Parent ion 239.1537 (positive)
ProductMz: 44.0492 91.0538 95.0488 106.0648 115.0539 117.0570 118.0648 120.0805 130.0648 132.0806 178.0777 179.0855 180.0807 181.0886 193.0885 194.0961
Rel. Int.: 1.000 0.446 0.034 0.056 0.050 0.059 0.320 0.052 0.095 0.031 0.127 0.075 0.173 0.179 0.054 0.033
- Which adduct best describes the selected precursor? [M+H]+
- Possible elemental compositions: C8H22N4O2S (+0.3 ppm), C6H16F2N8 (-0.7 ppm), C16H18N2 (-2.4 ppm)
- What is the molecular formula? C16H18N2
- Product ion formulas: 118.0648 C8H8N+, 91.0538 C7H7+, 44.0492 C2H6N+
- Name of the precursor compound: Nomifensine
- Canonical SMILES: CN1Cc2c(N)cccc2C(c2ccccc2)C1
- Instrument: Orbitrap ID-X
- Energy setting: NCE 60
